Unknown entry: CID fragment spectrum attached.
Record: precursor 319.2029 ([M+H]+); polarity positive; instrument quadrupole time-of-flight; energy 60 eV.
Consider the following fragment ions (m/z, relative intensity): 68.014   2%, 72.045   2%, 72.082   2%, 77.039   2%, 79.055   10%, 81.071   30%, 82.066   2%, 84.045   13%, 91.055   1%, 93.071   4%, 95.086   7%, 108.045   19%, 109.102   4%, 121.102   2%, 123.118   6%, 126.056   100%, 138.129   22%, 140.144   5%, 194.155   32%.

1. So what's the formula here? C18H26N2O3
2. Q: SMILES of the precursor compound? Cc1cc(O)cc(=O)n1CCC(=O)N1CC(C)(C)C2CCCC21
